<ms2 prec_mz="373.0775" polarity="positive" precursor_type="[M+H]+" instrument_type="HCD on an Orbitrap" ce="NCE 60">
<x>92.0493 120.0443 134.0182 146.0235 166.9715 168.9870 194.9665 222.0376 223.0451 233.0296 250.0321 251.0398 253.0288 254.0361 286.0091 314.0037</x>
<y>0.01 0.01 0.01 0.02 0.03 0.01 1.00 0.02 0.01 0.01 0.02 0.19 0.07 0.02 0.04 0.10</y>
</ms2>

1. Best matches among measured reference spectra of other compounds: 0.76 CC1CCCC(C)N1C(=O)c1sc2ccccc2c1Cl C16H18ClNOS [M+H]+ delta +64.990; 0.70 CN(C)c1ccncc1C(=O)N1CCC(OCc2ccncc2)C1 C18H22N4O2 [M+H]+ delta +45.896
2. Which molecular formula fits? C19H17ClN2O2S
3. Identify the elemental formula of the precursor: C19H18ClN2O2S+
4. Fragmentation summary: 314.0037 C16H9ClNO2S+; 286.0091 C15H9ClNOS+; 194.9665 C9H4ClOS+
5. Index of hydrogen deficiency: 12
6. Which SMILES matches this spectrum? CC(C)NC(=O)c1cccc(NC(=O)c2sc3ccccc3c2Cl)c1
